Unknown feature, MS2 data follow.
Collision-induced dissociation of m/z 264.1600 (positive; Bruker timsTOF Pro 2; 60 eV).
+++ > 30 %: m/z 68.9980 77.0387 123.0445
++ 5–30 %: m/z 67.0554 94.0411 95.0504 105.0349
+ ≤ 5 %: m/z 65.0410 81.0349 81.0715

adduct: [M+H]+
formula: C15H21NO3
name: 2-cyclohexyl-N-[(3,5-dihydroxyphenyl)methyl]acetamide
smiles: O=C(CC1CCCCC1)NCc1cc(O)cc(O)c1
